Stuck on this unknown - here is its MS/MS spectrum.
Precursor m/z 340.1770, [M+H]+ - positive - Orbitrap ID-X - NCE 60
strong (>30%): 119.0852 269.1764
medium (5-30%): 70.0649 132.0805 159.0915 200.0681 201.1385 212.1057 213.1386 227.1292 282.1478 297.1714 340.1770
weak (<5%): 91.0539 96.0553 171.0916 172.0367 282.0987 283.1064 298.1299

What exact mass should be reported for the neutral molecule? 339.1695
Which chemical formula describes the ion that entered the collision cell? C18H22N5O2+
Annotate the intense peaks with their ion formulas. 298.1299 C15H16N5O2+, 282.0987 C14H12N5O2+, 132.0805 C9H10N+, 119.0852 C9H11+, 70.0649 C4H8N+
Interpret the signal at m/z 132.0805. C9H10N+
What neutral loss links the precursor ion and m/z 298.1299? C3H6
What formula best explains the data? C18H21N5O2
double_bond_equivalents: 11
Functional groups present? aniline nitrogen; benzene ring; imidazole; pyrimidine
SMILES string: Cc1cc(C)cc(N2CC(C)Cn3c2nc2c3c(=O)[nH]c(=O)n2C)c1
